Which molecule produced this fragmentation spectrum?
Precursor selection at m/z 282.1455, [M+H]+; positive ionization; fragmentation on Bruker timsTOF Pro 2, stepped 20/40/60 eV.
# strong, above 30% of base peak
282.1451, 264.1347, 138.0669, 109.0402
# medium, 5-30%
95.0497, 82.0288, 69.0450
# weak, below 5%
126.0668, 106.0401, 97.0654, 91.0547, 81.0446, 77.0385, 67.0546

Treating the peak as [M+H]+ leaves a neutral of 282.1455 - 1.0073 = 281.1382 Da.
17 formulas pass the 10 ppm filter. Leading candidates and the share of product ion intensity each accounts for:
C13H19N3O4 +2.4 ppm, 100%
C11H24NO5P -3.5 ppm, 89%
C11H16FN7O -6.4 ppm, 100%
C13H22ClF2NO +8.6 ppm, 86%
C12H22F2NO2P +9.3 ppm, 96%
Tie-break: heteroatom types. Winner C13H19N3O4 (+2.4 ppm, RDBE 6); runner-up C11H16FN7O needs more element kinds.
Taking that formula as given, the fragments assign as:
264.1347 C13H18N3O3+, loss of water (H2O)
138.0669 C6H8N3O+, loss of C7H12O3
109.0402 C5H5N2O+, loss of C8H15NO3
95.0497 C6H7O+, loss of C7H13N3O3
82.0288 C4H4NO+, loss of C9H16N2O3
81.0446 C4H5N2+, loss of C9H15NO4
69.0450 C3H5N2+, loss of C10H15NO4
Substructures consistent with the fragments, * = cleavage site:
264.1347 *C(=O)C(CNc1nccc(OC)n1)C1CCOCC1
138.0669 *CNc1nccc(OC)n1
109.0402 *c1nccc(OC)n1
95.0497 *C(*)C1CCOCC1
We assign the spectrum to 3-[(4-methoxypyrimidin-2-yl)amino]-2-(oxan-4-yl)propanoic acid, formula C13H19N3O4, SMILES COc1ccnc(NCC(C(=O)O)C2CCOCC2)n1.
